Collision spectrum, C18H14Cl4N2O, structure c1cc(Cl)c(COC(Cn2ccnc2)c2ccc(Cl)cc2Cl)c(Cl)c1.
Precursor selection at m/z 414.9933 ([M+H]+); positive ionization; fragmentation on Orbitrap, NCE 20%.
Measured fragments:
414.993 100
227.014 15
158.976 92
119.085 2
69.045 23
